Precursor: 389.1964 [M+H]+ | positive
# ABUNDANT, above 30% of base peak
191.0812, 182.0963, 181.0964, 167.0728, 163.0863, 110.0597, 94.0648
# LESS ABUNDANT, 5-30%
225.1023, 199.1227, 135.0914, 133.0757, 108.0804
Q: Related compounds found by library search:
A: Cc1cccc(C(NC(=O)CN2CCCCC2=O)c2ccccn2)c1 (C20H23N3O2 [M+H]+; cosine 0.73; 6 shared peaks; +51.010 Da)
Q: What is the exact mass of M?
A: 388.1899
Q: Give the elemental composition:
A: C23H24N4O2
Q: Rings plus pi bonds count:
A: 14
Q: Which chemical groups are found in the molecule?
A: amide, benzene ring, pyridine, morpholine
Q: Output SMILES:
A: N(C(=O)c1cncc(N2CCOCC2)c1)c1cc(Cc2ccccn2)ccc1C
Q: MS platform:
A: Orbitrap ID-X
Q: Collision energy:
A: NCE 60%
